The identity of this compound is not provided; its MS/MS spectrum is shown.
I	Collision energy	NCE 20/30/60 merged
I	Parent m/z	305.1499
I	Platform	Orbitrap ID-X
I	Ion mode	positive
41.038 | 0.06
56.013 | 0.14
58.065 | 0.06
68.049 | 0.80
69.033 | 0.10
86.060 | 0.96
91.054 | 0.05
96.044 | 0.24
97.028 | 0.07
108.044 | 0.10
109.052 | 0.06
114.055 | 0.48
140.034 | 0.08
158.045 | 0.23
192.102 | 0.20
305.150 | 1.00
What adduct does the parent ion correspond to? [M+H]+. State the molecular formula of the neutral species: C16H20N2O4. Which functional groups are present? lactone, urea, benzene ring, morpholine, pyrrolidine. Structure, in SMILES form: CCCCOc1ccc(NC(=O)N2CC3CC2C(=O)O3)cc1.
